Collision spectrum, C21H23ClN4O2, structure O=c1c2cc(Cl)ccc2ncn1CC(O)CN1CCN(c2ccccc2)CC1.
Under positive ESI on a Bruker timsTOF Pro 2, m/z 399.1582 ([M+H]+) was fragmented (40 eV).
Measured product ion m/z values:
# over 30%
132.0815 [C9H10N+] 160.1001 [C10H12N2+] 175.1234 [C11H15N2+] 219.1496 [C13H19N2O+] 237.0430 [C11H10ClN2O2+]
# 5 to 30%
193.0164 [C9H6ClN2O+] 201.1388 [C13H17N2+]
